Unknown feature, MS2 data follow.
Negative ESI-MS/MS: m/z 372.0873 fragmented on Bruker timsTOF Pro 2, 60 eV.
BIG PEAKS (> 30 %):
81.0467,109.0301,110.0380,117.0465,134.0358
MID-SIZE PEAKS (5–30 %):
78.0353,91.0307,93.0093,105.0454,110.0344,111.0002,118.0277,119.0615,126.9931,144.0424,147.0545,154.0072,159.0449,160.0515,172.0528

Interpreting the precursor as [M-H]- gives M = 372.0873 + 1.0073, i.e. 373.0946 Da.
formula_candidates=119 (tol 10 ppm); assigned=C17H16ClN5O3; error=+1.1 ppm; rdbe=12
Annotated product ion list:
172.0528 C8H11ClNO-, loss of C9H4N4O2
160.0515 C8H6N3O-, loss of C9H9ClN2O2
154.0072 C7H5ClNO-, loss of C10H10N4O2
134.0358 C6H4N3O-, loss of C11H11ClN2O2
111.0002 C6H4Cl-, loss of C11H11N5O3
93.0093 C4HN2O-, loss of C13H14ClN3O2
91.0307 C5H3N2-, loss of C12H12ClN3O3
81.0467 C4H5N2-, loss of C13H10ClN3O3
Match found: C17H16ClN5O3 / COc1ccc(Cl)cc1CNC(=O)c1cnn(-c2ccc(=O)[nH]n2)c1C
